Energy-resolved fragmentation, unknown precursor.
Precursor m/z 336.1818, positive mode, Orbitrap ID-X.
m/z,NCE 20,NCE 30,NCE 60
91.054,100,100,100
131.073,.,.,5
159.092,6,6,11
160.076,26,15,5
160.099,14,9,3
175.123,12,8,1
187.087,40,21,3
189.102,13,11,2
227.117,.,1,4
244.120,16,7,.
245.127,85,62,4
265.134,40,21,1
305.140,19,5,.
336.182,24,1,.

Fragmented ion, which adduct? [M+H]+. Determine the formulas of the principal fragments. 305.140 C18H17N4O+; 245.127 C12H15N5O+; 244.120 C12H14N5O+; 91.054 C7H7+. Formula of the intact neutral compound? C19H21N5O. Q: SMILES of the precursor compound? Cc1ccc(Nc2n[nH]nc2C(=O)N(C)Cc2ccccc2)cc1C.
